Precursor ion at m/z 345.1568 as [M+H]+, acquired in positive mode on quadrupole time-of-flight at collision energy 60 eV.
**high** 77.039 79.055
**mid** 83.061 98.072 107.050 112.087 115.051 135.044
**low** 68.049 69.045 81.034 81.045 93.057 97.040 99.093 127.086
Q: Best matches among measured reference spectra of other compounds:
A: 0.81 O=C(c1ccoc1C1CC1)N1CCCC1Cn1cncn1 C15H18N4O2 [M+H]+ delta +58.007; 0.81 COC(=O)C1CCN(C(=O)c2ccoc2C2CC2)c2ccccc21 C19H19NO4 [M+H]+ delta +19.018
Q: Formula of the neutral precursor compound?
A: C17H20N4O4
Q: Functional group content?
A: lactam; piperazine; furan
Q: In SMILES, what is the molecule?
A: CCN1CCN(CCc2noc(C3CC3c3ccco3)n2)C(=O)C1=O
